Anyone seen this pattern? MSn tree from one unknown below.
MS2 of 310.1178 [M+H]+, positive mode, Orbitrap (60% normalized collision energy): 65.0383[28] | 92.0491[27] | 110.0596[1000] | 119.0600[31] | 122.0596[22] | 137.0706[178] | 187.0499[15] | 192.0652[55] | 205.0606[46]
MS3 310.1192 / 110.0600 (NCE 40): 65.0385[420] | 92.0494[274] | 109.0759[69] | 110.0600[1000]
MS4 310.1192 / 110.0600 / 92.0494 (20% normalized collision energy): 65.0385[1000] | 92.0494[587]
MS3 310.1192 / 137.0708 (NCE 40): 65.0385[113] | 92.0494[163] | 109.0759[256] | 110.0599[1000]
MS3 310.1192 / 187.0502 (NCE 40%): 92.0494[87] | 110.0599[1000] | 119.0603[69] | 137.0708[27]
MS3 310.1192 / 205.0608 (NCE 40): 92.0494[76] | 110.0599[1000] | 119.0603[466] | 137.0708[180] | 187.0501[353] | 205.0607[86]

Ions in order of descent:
C17H16N3O3+, minus C11H8N2O2 gives C6H8NO+, minus H2O gives C6H6N+
C17H16N3O3+, minus C7H9NO gives C10H7N2O2+
1. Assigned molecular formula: C17H15N3O3
2. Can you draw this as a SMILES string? COc1ccc(NC(=O)c2cnc3c(C)cccn3c2=O)cc1
3. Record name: N-(4-methoxyphenyl)-9-methyl-4-oxo-4H-pyrido[1,2-a]pyrimidine-3-carboxamide
